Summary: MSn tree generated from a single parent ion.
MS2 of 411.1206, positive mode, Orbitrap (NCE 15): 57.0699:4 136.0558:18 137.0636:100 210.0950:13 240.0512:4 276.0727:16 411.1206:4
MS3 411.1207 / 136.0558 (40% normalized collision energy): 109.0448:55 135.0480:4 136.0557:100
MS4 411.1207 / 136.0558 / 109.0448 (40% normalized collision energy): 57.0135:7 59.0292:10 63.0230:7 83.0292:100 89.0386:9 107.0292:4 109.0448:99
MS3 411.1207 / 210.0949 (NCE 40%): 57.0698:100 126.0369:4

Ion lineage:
C19H24FN2O3S2+, minus C11H17NO3S2 gives C8H7FN+, minus CHN gives C7H6F+
C19H24FN2O3S2+, minus C8H8FNO2S gives C11H16NOS+
Ion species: [M+H]+. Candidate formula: C19H23FN2O3S2. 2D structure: CC(C)(C)C(=O)NCCc1ccc(S(=O)(=O)N2CCc3cc(F)ccc32)s1.
